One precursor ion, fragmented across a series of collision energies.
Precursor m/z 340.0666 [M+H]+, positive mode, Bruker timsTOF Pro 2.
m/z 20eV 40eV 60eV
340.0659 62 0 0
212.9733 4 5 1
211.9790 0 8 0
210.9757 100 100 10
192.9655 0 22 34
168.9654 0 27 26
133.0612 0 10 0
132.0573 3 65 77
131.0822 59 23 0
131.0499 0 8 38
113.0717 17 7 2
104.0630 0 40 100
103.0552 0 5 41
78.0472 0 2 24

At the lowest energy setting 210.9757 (C9H8BrO+) is the base peak; at the highest, 104.0630 (C8H8+) is.
fragments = 210.9757 C9H8BrO+; 192.9655 C9H6Br+; 168.9654 C7H6Br+; 131.0499 C9H7O+; 113.0717 C5H9N2O+; 104.0630 C8H8+; 103.0552 C8H7+
formula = C14H18BrN3O2
smiles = CCc1ccc(Br)cc1C(=O)N1CC(NC(=O)NC)C1
